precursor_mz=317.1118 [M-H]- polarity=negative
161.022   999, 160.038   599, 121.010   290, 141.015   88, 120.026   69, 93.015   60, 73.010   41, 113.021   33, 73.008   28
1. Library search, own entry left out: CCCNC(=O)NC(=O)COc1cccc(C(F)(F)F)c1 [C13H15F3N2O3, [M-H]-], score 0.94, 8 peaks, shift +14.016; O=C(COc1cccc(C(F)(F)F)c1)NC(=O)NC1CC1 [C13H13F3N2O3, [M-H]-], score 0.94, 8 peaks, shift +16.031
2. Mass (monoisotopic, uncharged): 318.1191
3. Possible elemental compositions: C14H17F3N2O3 (-0.2 ppm), C17H16F2N2O2 (+3.4 ppm), C7H14F4N8O2 (+4.7 ppm), C14H20ClF5 (+5.4 ppm), C8H20ClFN6O4 (-8.7 ppm); 56 CHNOPSFCl formulas within 10 ppm
4. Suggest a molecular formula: C14H17F3N2O3
5. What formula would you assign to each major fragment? 161.022 C7H4F3O-, 141.015 C7H3F2O-, 121.010 C7H2FO-
6. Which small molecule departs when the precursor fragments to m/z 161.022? C7H12N2O2
7. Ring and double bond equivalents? 6
8. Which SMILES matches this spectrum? CC(C)(C)NC(=O)NC(=O)COc1cccc(C(F)(F)F)c1
9. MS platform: Bruker timsTOF Pro 2
10. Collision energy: 60 eV
11. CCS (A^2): 174.8
